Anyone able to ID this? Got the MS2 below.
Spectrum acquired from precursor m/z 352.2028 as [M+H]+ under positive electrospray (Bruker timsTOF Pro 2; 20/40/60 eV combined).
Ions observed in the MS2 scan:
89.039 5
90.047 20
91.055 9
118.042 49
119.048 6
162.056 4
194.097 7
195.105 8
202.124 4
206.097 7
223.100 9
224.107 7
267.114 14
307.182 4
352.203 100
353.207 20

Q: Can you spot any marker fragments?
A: 91.055 = benzyl/tropylium
Q: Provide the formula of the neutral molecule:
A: C21H25N3O2
Q: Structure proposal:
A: NC(=O)C(NC(=O)c1ccc(CN2CCCCC2)cc1)c1ccccc1
Q: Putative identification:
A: 2-phenyl-2-({4-[(piperidin-1-yl)methyl]phenyl}formamido)acetamide
